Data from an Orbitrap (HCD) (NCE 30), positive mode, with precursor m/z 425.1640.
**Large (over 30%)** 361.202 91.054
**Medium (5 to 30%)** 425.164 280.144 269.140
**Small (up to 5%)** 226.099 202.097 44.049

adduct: [M+H]+
formula: C22H24N4O3S
groups: aniline nitrogen; nitrile; sulfonamide; benzene ring; pyridine; pyrrolidine
smiles: C(#N)c1cc2c(nc1N1CC3CN(S(=O)(=O)Cc4ccccc4)CC3C1)CCOC2
